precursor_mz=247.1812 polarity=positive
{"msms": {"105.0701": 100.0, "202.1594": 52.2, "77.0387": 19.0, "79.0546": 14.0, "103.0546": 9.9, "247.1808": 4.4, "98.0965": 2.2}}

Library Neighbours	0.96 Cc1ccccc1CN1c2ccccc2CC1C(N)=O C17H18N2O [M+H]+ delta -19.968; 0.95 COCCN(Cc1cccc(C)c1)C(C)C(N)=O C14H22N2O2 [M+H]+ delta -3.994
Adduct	[M+H]+
Neutral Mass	246.1732
Formula	C15H22N2O
Smiles	Cc1cccc(CNC2(C(N)=O)CCCCC2)c1
Name	1-{[(3-methylphenyl)methyl]amino}cyclohexane-1-carboxamide
Instrument	Bruker timsTOF Pro 2
Collision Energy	stepped 20/40/60 eV
Ccs	161.0
